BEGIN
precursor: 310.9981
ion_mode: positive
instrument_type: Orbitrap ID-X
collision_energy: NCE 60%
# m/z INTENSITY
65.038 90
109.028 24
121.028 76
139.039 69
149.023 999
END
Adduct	[M+H]+
Formula	C13H8Cl2N2O3
Precursor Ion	C13H9Cl2N2O3+
Fragments	149.023 C8H5O3+, 121.028 C7H5O2+, 65.038 C5H5+
Groups	amide; benzene ring; pyridine; aryl chloride
Smiles	O=C(Nc1ncc(Cl)cc1Cl)c1ccc2c(c1)OCO2
